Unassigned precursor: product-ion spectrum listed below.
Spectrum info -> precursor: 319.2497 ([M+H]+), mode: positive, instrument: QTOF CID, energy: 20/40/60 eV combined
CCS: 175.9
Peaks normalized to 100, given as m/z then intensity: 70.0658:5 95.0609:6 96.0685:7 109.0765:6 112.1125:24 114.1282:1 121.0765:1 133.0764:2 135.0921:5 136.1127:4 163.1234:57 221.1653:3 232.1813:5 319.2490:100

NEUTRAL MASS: 318.2420
PRECURSOR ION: C18H31N4O+
FRAGMENTS: 163.1234 C10H15N2+; 112.1125 C7H14N+; 109.0765 C6H9N2+; 96.0685 C5H8N2+; 95.0609 C5H7N2+
FORMULA: C18H30N4O
RDBE: 6
GROUPS: lactam, tertiary amine, piperidine, imidazole
SMILES: CC(C)N1CCCC(N2CCC(Cc3nccn3C)CC2)C1=O
NAME: 4-[(1-methyl-1H-imidazol-2-yl)methyl]-1'-(propan-2-yl)-[1,3'-bipiperidin]-2'-one
